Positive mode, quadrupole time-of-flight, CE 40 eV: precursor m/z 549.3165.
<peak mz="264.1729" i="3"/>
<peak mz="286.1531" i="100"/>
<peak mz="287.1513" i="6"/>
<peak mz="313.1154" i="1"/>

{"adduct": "[2M+Na]+", "formula": "C14H21N3O2", "fragments": "286.1531 C14H21N3NaO2+"}
